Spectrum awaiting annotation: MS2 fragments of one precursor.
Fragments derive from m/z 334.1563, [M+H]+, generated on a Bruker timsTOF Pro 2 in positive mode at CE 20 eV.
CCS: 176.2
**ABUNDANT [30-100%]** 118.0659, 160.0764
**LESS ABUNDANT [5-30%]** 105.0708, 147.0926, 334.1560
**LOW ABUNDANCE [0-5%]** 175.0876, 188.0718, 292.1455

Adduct [M+H]+ -> M = 334.1563 - 1.0073 = 333.1490 Da
Accurate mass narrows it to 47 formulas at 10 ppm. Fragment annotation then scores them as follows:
C17H20FN3O3 +0.5 ppm, 98%
C20H19N3O2 +3.9 ppm, 98%
C10H17F2N9O2 +5.1 ppm, 100%
C17H23N3O2S -6.2 ppm, 98%
C15H19F4N3O +7.8 ppm, 97%
Coverage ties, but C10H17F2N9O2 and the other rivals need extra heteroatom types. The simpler C20H19N3O2 is right (+3.9 ppm; RDBE 13).
With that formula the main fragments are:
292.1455 C18H18N3O+, loss of ketene (C2H2O)
160.0764 C10H10NO+, loss of C10H10N2O
147.0926 C9H11N2+, loss of C11H9NO2
118.0659 C8H8N+, loss of C12H12N2O2
105.0708 C8H9+, loss of C12H11N3O2
Annotation: CC(=O)N1c2ccccc2CC1c1nc(Cc2ccccc2C)no1, C20H19N3O2
